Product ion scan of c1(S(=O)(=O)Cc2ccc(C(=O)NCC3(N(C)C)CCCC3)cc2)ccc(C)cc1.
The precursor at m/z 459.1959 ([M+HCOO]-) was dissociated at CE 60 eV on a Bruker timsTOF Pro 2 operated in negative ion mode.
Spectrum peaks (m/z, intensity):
Tall	244.0532; 259.1812 [C16H23N2O-]
Medium	63.9642; 106.0419 [C7H6O-]; 154.0126; 155.0185 [C7H7O2S-]; 244.0567 [C14H12O2S-]; 300.0650; 413.1981
CCS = 206.8
